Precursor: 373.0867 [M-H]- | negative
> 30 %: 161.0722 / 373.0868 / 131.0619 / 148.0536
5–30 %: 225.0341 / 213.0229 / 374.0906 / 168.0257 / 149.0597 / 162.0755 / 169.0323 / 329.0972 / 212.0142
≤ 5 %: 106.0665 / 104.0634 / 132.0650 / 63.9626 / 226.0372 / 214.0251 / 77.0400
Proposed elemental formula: C18H18N2O5S. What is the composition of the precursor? C18H17N2O5S-. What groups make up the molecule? carboxylic acid, lactam, aniline nitrogen, sulfonamide, benzene ring. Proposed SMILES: Cc1cc(C(=O)O)cc(S(=O)(=O)N2CC(=O)N(C)c3ccccc32)c1C. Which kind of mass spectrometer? Bruker timsTOF Pro 2. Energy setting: stepped 20/40/60 eV. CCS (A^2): 178.2.
